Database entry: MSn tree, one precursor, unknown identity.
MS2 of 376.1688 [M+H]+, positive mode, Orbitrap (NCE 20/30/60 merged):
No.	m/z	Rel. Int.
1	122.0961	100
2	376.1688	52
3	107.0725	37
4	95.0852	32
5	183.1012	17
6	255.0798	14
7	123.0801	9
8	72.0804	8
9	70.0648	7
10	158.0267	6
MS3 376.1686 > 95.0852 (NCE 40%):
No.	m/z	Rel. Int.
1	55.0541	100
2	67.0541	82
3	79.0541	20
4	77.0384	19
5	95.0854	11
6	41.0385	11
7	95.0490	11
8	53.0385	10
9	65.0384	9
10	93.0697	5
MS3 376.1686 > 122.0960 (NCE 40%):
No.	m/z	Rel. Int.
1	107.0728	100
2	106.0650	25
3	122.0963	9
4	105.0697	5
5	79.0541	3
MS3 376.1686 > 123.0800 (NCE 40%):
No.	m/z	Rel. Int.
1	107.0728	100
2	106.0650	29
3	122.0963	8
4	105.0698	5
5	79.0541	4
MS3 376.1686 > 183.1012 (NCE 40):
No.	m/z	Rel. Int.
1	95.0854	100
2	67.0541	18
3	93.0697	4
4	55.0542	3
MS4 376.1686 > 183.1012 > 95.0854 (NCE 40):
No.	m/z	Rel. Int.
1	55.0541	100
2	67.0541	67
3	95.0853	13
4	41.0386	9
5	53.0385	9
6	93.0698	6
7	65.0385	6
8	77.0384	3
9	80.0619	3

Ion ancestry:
C19H26N3O3S+ -(C11H14N2O3S)-> C8H12N+
formula: C19H25N3O3S
name: N-(2,3-DIMETHYLPHENYL)-3,5-DIMETHYL-4-(PYRROLIDINE-1-SULFONYL)-1H-PYRROLE-2-CARBOXAMIDE
smiles: Cc1cccc(NC(=O)c2[nH]c(C)c(S(=O)(=O)N3CCCC3)c2C)c1C
